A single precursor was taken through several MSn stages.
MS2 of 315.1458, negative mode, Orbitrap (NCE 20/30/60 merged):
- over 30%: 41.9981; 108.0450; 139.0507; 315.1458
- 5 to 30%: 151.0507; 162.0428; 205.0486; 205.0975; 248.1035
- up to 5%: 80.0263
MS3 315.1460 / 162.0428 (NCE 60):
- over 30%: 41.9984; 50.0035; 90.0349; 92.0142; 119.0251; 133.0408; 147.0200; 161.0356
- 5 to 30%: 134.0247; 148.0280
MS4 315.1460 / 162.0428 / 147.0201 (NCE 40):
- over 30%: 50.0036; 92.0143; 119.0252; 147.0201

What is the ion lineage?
C16H19N4O3-, minus C8H13N2O gives C8H6N2O2-, minus CH3 gives C7H3N2O2-
Which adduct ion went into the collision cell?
[M-H]-
Composition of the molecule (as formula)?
C16H20N4O3
Structure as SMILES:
CC(C)C(NC(=O)c1cccc(=O)n1C)c1nc(C2CC2)no1
